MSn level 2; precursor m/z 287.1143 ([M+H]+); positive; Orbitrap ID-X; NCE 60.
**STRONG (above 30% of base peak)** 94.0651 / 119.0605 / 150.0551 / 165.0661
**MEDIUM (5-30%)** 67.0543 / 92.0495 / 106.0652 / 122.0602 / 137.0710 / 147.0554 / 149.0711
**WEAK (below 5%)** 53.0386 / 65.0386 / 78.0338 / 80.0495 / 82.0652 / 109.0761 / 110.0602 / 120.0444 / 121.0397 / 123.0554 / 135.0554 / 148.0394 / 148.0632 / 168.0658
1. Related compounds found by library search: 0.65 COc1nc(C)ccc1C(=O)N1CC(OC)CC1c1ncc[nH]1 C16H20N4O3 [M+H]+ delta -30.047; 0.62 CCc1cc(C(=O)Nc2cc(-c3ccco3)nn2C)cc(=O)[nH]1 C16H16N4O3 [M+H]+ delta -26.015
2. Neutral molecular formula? C14H14N4O3
3. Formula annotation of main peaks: 150.0551 C8H8NO2+; 119.0605 C7H7N2+; 94.0651 C6H8N+
